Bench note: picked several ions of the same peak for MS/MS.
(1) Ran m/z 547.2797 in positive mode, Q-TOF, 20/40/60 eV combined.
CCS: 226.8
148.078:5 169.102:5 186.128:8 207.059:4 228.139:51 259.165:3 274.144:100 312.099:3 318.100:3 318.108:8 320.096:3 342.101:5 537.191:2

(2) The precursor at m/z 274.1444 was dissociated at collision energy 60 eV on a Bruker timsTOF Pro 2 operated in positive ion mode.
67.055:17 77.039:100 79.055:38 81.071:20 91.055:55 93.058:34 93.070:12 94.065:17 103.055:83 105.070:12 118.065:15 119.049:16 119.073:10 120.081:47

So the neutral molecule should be 273.1362 from 547.2797 as [2M+H]+; 273.1371 from 274.1444 as [M+H]+.
Q: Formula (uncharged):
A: C16H19NO3
Q: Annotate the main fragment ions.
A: from the [2M+H]+ precursor, 274.144 C16H20NO3+; 228.139 C15H18NO+; 186.128 C13H16N+
Q: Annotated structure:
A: CC(C(=O)O)c1cccc(NC(=O)CC2C=CCC2)c1
